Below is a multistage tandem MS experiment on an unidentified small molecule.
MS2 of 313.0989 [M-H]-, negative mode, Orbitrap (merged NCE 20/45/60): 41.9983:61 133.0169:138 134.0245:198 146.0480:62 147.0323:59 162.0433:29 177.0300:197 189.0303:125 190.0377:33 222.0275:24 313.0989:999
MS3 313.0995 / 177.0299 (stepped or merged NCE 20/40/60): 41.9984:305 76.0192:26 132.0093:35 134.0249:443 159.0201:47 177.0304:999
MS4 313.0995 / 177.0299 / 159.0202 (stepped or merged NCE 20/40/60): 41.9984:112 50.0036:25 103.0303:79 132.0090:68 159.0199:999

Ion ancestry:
C17H14FN2O3-, minus C9H9F gives C8H5N2O3-, minus H2O gives C8H3N2O2-
{"formula": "C17H15FN2O3", "smiles": "CC(CNC(=O)c1cccc2[nH]c(=O)oc12)c1cccc(F)c1"}
